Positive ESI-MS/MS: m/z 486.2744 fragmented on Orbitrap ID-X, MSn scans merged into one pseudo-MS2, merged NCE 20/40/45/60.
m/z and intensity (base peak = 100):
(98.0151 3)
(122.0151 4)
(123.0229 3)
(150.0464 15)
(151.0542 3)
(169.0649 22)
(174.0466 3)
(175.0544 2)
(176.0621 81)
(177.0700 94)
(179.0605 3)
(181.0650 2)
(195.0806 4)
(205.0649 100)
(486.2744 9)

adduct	[M+H]+
formula	C30H35N3O3
groups	amide, tertiary amine, benzene ring, piperidine, morpholine
smiles	O=C(c1c2ccccc2cc2ccccc12)N1CCC(N2CCCC(C(=O)N3CCOCC3)C2)CC1
